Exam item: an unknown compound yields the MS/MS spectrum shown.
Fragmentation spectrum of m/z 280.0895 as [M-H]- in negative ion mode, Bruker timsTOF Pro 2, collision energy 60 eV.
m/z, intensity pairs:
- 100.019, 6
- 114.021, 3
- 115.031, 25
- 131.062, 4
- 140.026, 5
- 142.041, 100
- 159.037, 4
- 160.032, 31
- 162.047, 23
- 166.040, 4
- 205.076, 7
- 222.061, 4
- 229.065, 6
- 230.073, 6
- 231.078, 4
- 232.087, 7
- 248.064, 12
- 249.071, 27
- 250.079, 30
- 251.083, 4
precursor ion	C16H11FN3O-
neutral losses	CH2O (formaldehyde) to 250.079
formula	C16H12FN3O
groups	aniline nitrogen; benzene ring; pyrimidine; aryl fluoride
smiles	Fc1cccc2c(Nc3ccc4c(c3)COC4)ncnc12
name	N-(1,3-dihydro-2-benzofuran-5-yl)-8-fluoroquinazolin-4-amine
